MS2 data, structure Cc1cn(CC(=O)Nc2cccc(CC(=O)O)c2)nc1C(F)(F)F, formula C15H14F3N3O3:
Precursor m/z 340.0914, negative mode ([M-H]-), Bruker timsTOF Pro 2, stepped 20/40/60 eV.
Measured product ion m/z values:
M/Z	intensity [%]
296.102	100
149.033	10
103.031	6
123.036	5
340.091	4
132.045	4
129.026	4
189.029	3
143.043	3
109.020	2
CCS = 259.6
